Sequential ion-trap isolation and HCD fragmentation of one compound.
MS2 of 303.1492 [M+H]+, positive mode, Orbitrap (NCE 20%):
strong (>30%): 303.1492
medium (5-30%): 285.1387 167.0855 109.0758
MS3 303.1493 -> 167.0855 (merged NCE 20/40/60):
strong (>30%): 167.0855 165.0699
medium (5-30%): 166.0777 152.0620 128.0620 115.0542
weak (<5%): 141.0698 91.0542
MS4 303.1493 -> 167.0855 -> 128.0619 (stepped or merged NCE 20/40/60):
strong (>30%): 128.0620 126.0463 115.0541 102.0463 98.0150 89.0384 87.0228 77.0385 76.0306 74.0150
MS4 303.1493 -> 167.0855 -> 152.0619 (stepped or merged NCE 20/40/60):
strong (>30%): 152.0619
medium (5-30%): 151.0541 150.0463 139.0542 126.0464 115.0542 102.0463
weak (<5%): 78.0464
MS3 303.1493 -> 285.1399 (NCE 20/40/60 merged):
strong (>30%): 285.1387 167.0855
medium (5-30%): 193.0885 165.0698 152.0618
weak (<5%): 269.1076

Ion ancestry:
C20H19N2O+ -(C7H8N2O)-> C13H11+ -(C3H3)-> C10H8+
C20H19N2O+ -(C7H8N2O)-> C13H11+ -(CH3)-> C12H8+
C20H19N2O+ -(H2O)-> C20H17N2+
1. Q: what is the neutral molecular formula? C20H18N2O
2. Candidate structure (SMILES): Cc1ccc(NC(=O)Cc2ccc(-c3ccccc3)cc2)nc1
